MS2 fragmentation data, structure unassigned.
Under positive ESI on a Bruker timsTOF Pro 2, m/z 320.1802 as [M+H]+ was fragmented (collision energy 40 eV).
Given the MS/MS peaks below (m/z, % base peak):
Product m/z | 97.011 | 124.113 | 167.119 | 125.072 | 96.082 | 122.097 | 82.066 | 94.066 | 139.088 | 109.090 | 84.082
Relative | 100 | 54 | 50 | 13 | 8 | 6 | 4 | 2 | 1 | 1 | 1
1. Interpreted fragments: 167.119 C9H15N2O+; 125.072 C6H9N2O+; 124.113 C8H14N+; 97.011 C5H5S+; 96.082 C6H10N+
2. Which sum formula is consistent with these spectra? C17H25N3OS
3. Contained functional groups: tertiary amine, urea, piperidine, thiophene
4. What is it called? 3-cyclopropyl-1-[1-(prop-2-en-1-yl)piperidin-4-yl]-3-[(thiophen-2-yl)methyl]urea
5. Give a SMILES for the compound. C=CCN1CCC(NC(=O)N(Cc2cccs2)C2CC2)CC1
